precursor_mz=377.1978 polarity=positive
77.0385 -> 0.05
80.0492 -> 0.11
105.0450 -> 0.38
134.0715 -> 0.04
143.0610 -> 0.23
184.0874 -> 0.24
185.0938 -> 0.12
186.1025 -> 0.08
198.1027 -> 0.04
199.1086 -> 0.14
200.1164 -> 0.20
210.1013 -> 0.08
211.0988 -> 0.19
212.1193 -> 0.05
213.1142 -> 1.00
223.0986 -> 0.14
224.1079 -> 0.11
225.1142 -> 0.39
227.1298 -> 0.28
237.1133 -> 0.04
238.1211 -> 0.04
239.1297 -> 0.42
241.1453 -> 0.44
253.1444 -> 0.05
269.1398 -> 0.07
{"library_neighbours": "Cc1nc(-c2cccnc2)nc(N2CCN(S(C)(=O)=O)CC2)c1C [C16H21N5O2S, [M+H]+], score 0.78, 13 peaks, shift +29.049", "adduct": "[M+H]+", "neutral_mass": "376.1899", "candidate_formulas": "C22H24N4O2 (+1.6 ppm), C14H31ClF2N4OS (+8.0 ppm), C14H31F2N2O5P (-8.9 ppm); 71 CHNOPSFCl formulas within 10 ppm", "formula": "C22H24N4O2", "groups": "benzene ring, pyridine, morpholine, pyrimidine", "name": "4-[5,6-dimethyl-2-(pyridin-3-yl)pyrimidin-4-yl]-2-(phenoxymethyl)morpholine", "smiles": "Cc1nc(-c2cccnc2)nc(N2CCOC(COc3ccccc3)C2)c1C", "instrument": "Bruker timsTOF Pro 2", "collision_energy": "60 eV", "ccs": "186.8"}
